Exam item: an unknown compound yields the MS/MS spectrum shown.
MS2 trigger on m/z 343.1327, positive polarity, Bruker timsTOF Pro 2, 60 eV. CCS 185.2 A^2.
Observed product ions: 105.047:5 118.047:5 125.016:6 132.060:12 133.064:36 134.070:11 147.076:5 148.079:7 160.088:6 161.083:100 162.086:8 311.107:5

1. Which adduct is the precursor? [M+H]+
2. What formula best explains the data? C18H19ClN4O
3. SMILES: Cn1ncc2c(N3CC(CO)C(c4ccc(Cl)cc4)C3)ccnc21
